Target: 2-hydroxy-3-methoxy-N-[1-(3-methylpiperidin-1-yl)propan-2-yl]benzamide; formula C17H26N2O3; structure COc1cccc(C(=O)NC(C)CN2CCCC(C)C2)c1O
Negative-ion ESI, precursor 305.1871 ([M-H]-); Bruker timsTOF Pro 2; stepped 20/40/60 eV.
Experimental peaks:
305.1880, 100 C17H25N2O3- | 192.0665, 93 C10H10NO3- | 290.1637, 48 C16H22N2O3- | 178.0509, 36 C9H8NO3- | 109.0302, 33 C6H5O2- | 108.0223, 12 C6H4O2- | 151.0390, 3 C8H7O3-
Ion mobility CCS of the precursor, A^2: 179.7
